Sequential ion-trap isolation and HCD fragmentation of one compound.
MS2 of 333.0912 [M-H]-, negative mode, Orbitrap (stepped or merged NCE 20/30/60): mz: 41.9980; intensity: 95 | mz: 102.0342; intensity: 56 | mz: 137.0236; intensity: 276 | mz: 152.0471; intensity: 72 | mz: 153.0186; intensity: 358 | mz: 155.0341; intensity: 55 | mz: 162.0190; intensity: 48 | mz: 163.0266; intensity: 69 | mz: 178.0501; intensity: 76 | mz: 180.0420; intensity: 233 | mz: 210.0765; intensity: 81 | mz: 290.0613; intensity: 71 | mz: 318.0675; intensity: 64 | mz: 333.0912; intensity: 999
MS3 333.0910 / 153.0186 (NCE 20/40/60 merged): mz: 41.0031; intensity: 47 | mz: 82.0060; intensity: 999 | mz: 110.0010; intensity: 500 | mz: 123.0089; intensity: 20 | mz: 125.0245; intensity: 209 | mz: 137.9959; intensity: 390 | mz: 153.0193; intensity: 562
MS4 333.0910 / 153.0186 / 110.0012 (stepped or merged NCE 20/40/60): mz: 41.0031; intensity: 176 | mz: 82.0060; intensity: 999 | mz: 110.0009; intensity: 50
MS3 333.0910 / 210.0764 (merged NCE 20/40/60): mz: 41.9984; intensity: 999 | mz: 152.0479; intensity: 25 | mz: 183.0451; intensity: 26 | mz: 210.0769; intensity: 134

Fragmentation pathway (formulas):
C16H17N2O4S-, minus C6H5NS gives C10H12NO4-
FORMULA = C16H18N2O4S
NAME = 3,4,5-trimethoxy-N'-[(2-methyl-3-thienyl)methylene]benzohydrazide
SMILES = COc1cc(C(=O)NN=Cc2ccsc2C)cc(OC)c1OC
